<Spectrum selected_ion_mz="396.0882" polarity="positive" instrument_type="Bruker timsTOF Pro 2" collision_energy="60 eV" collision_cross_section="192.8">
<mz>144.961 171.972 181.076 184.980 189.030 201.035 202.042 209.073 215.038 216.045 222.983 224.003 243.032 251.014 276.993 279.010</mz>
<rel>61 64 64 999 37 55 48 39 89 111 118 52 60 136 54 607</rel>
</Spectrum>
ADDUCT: [M+H]+
FORMULA: C18H19Cl2N3O3
SMILES: c12c(c(C(=O)N(C)C3COCC3O)nn1-c1ccc(Cl)cc1Cl)CCC2
